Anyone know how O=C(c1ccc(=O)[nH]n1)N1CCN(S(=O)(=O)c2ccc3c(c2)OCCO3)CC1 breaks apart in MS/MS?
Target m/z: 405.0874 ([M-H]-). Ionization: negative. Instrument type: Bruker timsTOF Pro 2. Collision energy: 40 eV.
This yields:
mz,intensity,formula
95.0252,20,C4H3N2O-
121.0407,7,
122.0249,13,
164.0471,100,C7H6N3O2-
199.0071,6,C8H7O4S-
214.0186,61,C8H8NO4S-
283.0756,8,C12H15N2O4S-
405.0898,10,C17H17N4O6S-
Ion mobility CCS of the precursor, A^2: 181.6
